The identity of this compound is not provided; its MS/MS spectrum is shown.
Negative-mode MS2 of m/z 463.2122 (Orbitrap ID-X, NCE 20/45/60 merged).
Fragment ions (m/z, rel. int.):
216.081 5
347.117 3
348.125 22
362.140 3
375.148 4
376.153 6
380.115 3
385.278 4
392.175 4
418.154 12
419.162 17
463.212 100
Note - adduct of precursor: [M-H]-
Assign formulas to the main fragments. 419.162 C27H21N3O2-, 418.154 C27H20N3O2-, 392.175 C26H22N3O-, 375.148 C26H19N2O-, 348.125 C24H16N2O-
Identify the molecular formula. C29H28N4O2
List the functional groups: amide; phenol; tertiary amine; benzene ring; indole; alkyne
Any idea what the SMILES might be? CCNC(=O)C#Cc1ccc2c(C(=Nc3ccc(CN(C)C)cc3)c3ccccc3)c(O)[nH]c2c1
